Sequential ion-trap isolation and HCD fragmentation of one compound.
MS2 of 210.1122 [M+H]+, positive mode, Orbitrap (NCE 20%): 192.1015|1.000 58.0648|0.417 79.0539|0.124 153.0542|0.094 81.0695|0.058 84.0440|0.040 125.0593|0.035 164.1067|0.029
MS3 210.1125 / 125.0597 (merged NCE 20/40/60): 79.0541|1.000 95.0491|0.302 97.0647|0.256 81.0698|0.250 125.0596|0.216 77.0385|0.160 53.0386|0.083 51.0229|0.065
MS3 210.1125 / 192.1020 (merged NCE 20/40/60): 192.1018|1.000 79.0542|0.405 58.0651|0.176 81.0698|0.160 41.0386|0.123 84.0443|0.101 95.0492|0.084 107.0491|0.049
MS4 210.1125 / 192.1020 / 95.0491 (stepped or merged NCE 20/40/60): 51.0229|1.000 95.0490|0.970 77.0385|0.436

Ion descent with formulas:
C11H16NO3+, minus C4H7NO gives C7H9O2+
C11H16NO3+, minus H2O gives C11H14NO2+, minus C5H7NO gives C6H7O+
- Which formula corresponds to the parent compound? C11H15NO3
- Any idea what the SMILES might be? O=C(O)C1CC=CCC1C(=O)NC1CC1
